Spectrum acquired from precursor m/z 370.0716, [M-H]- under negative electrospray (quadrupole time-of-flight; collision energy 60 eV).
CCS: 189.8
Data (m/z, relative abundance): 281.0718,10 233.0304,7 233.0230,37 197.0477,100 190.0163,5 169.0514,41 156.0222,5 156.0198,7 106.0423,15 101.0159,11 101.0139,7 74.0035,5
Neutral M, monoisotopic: 371.0785
State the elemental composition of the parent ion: C17H13ClN5O3-
Fragmentation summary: 233.0230 C10H6ClN4O-; 197.0477 C10H5N4O-; 190.0163 C9H5ClN3-; 169.0514 C9H5N4-; 156.0222 C7H7ClNO-; 74.0035 C5N-
Calculated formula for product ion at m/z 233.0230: C10H6ClN4O-
Proposed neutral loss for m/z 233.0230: C7H7NO2
What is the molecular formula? C17H14ClN5O3
Count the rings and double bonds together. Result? 13
What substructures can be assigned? amide, nitro, benzene ring, aryl chloride
What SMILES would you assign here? Cc1nc(-c2ccc(NC(=O)c3cc([N+](=O)[O-])ccc3C)cc2Cl)n[nH]1
Can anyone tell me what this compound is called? N-[3-chloro-4-(5-methyl-1H-1,2,4-triazol-3-yl)phenyl]-2-methyl-5-nitrobenzamide
